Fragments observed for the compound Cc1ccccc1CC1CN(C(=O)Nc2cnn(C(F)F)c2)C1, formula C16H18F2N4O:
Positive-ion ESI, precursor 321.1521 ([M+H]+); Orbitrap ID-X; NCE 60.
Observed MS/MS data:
105.0700 = 100
130.0780 = 58
145.1015 = 27
87.0353 = 26
143.0859 = 25
117.0701 = 24
128.0623 = 20
129.0702 = 17
91.0543 = 17
115.0545 = 12
103.0543 = 5
79.0542 = 4
